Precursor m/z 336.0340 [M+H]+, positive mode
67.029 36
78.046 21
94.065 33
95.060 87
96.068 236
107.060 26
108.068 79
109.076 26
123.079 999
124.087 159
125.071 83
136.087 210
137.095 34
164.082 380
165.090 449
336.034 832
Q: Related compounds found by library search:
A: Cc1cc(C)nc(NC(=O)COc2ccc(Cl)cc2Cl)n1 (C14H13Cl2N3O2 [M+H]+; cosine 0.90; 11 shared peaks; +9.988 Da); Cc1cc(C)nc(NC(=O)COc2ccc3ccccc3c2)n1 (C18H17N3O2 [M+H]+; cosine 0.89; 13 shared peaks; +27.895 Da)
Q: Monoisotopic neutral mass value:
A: 335.0269
Q: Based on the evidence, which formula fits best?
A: C14H14BrN3O2
Q: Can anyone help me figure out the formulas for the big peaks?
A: 165.090 C8H11N3O+; 164.082 C8H10N3O+; 137.095 C7H11N3+; 136.087 C7H10N3+; 124.087 C6H10N3+; 123.079 C6H9N3+; 108.068 C6H8N2+; 95.060 C5H7N2+
Q: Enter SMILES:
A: Cc1cc(C)nc(NC(=O)COc2ccc(Br)cc2)n1
Q: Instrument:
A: Orbitrap ID-X, MSn scans merged into one pseudo-MS2
Q: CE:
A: NCE 15/20/40/60 merged
